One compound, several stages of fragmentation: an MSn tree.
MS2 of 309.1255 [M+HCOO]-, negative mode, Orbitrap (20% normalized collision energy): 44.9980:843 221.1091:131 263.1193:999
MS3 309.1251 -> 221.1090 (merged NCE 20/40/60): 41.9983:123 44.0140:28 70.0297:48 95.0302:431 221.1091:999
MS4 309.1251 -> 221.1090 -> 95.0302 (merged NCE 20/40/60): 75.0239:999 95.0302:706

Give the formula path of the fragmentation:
C15H18FN2O4- -(C3H4O3)-> C12H14FN2O- -(C6H10N2O)-> C6H4F-
{"formula": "C14H17FN2O2", "smiles": "CC(=O)N1CCC(NC(=O)c2ccc(F)cc2)CC1"}
